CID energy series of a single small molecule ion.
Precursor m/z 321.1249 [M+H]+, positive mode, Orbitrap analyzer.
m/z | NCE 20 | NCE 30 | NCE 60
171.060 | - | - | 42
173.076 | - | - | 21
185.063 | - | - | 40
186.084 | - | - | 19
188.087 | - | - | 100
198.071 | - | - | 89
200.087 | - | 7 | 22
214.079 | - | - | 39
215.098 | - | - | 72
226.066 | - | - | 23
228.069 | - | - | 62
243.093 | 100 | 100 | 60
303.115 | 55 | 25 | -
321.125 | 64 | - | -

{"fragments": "303.115 C16H16FN2O3+, 243.093 C14H12FN2O+, 228.069 C13H9FN2O+, 226.066 C14H9FNO+, 215.098 C13H12FN2+, 173.076 C12H10F+", "formula": "C16H17FN2O4", "class": "Halobenzenes", "smiles": "c1cc(F)cc(C2c3c([nH][nH]c3=O)CC(C)(O)C2C(=O)OC)c1"}
